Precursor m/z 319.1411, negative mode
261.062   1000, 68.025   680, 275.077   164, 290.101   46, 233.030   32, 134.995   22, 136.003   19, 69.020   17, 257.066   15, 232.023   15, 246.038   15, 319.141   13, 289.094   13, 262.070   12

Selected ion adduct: [M-H]-
Monoisotopic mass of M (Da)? 320.1485
What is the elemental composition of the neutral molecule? C15H20N4O4
Write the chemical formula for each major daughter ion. 290.101 C13H14N4O4-, 275.077 C12H11N4O4-, 261.062 C11H9N4O4-, 68.025 C2H2N3-
Which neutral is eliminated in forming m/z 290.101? C2H5
Identify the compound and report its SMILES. CCOc1cc(C(=O)Nn2cnnc2)cc(OCC)c1OCC
Instrument: Orbitrap ID-X
Energy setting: NCE 45
